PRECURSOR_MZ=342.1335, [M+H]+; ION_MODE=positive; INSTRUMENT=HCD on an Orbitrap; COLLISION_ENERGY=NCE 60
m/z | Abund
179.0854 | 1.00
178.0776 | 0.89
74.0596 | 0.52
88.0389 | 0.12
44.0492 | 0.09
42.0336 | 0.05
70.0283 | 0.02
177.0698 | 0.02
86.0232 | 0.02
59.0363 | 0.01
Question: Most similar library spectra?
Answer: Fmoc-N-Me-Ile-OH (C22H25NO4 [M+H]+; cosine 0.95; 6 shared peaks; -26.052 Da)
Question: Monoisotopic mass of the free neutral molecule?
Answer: 341.1263
Question: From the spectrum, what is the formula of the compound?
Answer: C19H19NO5
Question: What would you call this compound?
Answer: Fmoc-O-methyl-D-Ser
Question: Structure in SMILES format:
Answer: COCC(NC(=O)OCC1c2ccccc2-c2ccccc21)C(=O)O
